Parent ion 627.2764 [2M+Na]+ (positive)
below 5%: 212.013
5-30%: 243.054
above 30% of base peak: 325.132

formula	C17H19FN2O2
fragments	325.132 C17H19FN2NaO2+, 243.054 C11H9FN2NaO2+
rdbe	9
smiles	CN(C(=O)c1cc2cc(F)ccc2nc1O)C1(C)CCCC1
instrument	Bruker timsTOF Pro 2
collision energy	40 eV
ccs	257.8
